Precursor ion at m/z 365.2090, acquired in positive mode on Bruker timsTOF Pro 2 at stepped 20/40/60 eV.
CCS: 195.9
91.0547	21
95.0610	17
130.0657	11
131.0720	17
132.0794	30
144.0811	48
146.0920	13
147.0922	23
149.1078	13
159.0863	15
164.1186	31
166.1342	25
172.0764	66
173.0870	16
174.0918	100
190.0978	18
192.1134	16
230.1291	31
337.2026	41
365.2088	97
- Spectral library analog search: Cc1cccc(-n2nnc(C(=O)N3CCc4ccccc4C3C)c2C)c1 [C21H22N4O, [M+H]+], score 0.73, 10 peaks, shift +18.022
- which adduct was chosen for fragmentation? [M+H]+
- Empirical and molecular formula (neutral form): C20H24N6O
- Precursor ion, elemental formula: C20H25N6O+
- Main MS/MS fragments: 190.0978 C10H12N3O+; 166.1342 C9H16N3+; 164.1186 C9H14N3+; 147.0922 C9H11N2+; 132.0794 C9H10N+; 131.0720 C9H9N+; 95.0610 C5H7N2+; 91.0547 C7H7+
- Compound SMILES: Cc1cccc(-n2nnc(C(=O)N3CCCC(c4cc(C)n[nH]4)C3)c2C)c1
